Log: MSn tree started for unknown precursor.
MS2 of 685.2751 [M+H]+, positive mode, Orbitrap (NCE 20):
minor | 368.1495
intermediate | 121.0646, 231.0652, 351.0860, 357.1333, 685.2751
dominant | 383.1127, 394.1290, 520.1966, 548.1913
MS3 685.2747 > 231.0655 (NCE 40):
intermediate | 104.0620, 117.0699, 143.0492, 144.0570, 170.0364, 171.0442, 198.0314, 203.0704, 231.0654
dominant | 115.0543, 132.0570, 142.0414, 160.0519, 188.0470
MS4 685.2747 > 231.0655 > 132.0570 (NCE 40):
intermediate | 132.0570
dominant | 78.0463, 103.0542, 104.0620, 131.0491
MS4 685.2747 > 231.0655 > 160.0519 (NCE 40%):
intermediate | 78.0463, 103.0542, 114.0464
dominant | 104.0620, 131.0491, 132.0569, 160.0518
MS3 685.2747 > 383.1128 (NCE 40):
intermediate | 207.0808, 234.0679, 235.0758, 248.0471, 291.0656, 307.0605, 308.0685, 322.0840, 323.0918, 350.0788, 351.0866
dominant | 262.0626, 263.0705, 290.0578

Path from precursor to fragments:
C38H41N2O10+ -(C25H30N2O6)-> C13H11O4+ -(C4H3O3)-> C9H8O+
C38H41N2O10+ -(C25H30N2O6)-> C13H11O4+ -(C3H3O2)-> C10H8O2+
C38H41N2O10+ -(C17H22N2O3)-> C21H19O7+
formula	C38H40N2O10
class	Aryltetralin lignans
smiles	COc1cc(C2c3c(cc(OC)c(O)c3OC)C=C(C(=O)NCCc3ccc(O)cc3)C2C(=O)NCCc2ccc(O)cc2)cc(OC)c1O
name	C38H40N2O10
